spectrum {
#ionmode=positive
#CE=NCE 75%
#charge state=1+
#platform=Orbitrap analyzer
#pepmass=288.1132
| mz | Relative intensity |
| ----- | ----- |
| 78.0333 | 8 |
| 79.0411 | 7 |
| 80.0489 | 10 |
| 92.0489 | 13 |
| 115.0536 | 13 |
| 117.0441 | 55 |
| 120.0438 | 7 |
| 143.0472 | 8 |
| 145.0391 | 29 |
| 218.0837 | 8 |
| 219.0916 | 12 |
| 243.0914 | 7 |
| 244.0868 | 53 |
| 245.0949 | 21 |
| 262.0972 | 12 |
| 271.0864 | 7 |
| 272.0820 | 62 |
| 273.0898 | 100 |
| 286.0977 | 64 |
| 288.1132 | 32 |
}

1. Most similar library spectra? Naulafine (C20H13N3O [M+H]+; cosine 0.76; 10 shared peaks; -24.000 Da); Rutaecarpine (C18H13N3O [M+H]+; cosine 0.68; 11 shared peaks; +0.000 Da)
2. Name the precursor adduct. [M+H]+
3. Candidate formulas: C18H13N3O (+0.2 ppm), C12H18ClF4N (-1.6 ppm), C8H19FN3O5P (+4.5 ppm); 17 CHNOPSFCl formulas within 5 ppm
4. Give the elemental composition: C18H13N3O
5. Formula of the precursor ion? C18H14N3O+
6. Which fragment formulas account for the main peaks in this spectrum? 273.0898 C17H11N3O+; 272.0820 C17H10N3O+; 244.0868 C16H10N3+; 145.0391 C8H5N2O+; 117.0441 C7H5N2+
7. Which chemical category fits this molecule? Organoheterocyclic compounds / Indoles and derivatives
8. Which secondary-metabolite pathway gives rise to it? Alkaloids; Tryptophan alkaloids
9. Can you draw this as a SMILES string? O=c1c2cnccc2cc2n1CCc1c-2[nH]c2ccccc12
10. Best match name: Parvine
11. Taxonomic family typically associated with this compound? Rubiaceae
